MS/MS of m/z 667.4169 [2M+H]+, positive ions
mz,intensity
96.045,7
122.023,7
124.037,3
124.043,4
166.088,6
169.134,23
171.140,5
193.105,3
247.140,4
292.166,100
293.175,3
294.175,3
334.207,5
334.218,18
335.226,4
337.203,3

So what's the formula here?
C18H27N3O3
Which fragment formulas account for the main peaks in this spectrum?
292.166 C15H22N3O3+; 169.134 C9H17N2O+; 96.045 C5H6NO+
Best-matching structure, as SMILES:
CC(C)Oc1cncc(C(=O)N2CCC(N3CCOCC3)C2C)c1
Name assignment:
4-[(2R,3R)-2-methyl-1-[5-(propan-2-yloxy)pyridine-3-carbonyl]pyrrolidin-3-yl]morpholine
Instrument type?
Bruker timsTOF Pro 2
Energy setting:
60 eV
CCS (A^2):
274.3
